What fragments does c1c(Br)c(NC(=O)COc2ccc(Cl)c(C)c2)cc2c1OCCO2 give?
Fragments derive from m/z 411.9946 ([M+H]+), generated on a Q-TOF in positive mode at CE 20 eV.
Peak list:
155.026: 7% | 164.072: 57% | 191.057: 4% | 191.061: 5% | 229.981: 5% | 241.982: 7% | 270.979: 3% | 270.985: 5% | 333.076: 100% | 411.998: 30%
CCS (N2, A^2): 189.5
